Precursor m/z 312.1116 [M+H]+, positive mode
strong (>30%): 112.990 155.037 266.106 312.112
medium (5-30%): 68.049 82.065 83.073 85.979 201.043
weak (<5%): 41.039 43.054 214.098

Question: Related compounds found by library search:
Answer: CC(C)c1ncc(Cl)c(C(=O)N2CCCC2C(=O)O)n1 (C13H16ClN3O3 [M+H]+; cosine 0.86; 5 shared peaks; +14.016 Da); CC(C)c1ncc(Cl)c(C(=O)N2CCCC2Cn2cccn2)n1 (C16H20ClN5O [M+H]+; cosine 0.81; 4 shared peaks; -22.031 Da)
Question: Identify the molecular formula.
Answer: C14H18ClN3O3
Question: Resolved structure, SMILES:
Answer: CC(C)c1ncc(Cl)c(C(=O)N2CCC(C)(C(=O)O)C2)n1
Question: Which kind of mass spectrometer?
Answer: Orbitrap ID-X
Question: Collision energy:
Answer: NCE 20/30/60 merged
